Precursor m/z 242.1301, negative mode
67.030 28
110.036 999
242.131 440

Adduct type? [M-H]-. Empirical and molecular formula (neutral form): C14H17N3O. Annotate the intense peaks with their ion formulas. 110.036 C4H4N3O-. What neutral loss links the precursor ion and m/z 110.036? C10H12. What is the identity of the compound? N-[2-(3,5-dimethylphenyl)ethyl]-1H-pyrazole-3-carboxamide. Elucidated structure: Cc1cc(C)cc(CCNC(=O)c2cc[nH]n2)c1. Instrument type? Bruker timsTOF Pro 2. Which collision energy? 20/40/60 eV combined. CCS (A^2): 173.0.
